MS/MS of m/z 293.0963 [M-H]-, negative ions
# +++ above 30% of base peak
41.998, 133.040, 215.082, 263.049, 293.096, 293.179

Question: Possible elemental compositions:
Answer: C12H20F2N2S2 (-0.1 ppm), C14H18N2O3S (-0.8 ppm), C17H14F4 (+1.4 ppm), C9H19ClN6OS (+2.1 ppm), C11H19FN2O4S (-4.7 ppm); 17 CHNOPSFCl formulas within 5 ppm
Question: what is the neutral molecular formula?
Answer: C14H18N2O3S
Question: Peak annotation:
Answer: 263.049 C12H11N2O3S-; 41.998 CNO-
Question: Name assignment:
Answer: N-[dimethyl(oxo)-lambda6-sulfanylidene]-4-(2-methylcyclopropaneamido)benzamide
Question: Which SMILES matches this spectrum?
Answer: C1(C(=O)Nc2ccc(C(=O)N=S(C)(C)=O)cc2)CC1C
Question: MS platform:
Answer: Orbitrap ID-X
Question: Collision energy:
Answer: 30% (normalized)
